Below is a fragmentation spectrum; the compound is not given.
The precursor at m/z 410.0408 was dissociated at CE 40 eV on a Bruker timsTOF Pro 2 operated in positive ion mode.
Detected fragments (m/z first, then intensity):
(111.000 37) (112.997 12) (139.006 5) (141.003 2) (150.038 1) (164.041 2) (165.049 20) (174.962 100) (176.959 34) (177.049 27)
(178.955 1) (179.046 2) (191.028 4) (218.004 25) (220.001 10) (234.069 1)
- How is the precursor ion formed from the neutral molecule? [M+H]+
- What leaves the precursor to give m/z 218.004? C9H8N2OS
- Top-ranked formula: C17H16ClN3O3S2
- Which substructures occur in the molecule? amide, sulfonamide, benzene ring, thiazole, aryl chloride
- Propose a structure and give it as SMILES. Cc1cccc2sc(NC(=O)CN(C)S(=O)(=O)c3ccc(Cl)cc3)nc12
